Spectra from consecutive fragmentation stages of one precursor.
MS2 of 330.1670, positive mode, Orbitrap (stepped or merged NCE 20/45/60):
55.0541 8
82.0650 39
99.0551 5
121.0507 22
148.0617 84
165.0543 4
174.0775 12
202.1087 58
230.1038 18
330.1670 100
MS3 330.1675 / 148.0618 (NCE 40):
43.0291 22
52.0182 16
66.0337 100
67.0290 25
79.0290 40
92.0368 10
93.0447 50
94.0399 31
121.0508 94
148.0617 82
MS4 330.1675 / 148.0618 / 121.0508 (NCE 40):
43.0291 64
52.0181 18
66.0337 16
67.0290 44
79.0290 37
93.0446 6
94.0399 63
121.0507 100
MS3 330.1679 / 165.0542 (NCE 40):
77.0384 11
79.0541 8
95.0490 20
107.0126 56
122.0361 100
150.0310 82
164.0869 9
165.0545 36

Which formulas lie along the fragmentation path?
C15H20N7O2+, minus C9H14N2O2 gives C6H6N5+, minus CHN gives C5H5N4+
adduct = [M+H]+
formula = C15H19N7O2
smiles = O=C1CN(C(=O)C2CCN(c3ccc4nncn4n3)CC2)CCN1
